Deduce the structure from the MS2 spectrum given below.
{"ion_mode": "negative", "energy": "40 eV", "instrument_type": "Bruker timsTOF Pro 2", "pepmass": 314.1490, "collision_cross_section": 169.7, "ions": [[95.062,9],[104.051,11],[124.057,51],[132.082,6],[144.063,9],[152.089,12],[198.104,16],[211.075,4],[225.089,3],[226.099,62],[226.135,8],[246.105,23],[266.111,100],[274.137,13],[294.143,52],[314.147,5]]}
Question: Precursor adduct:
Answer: [M-H]-
Question: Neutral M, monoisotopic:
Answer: 315.1558
Question: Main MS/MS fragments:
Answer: 294.143 C15H18F2N3O-, 266.111 C13H14F2N3O-, 246.105 C13H13FN3O-
Question: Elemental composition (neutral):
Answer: C15H20F3N3O
Question: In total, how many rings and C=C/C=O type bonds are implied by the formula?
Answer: 6
Question: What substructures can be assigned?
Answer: amide; piperidine; imidazole; trifluoromethyl
Question: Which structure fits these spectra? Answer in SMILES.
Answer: Cc1nc(C(=O)N2CCC(C(F)(F)F)C3(CCC3)C2)c(C)[nH]1
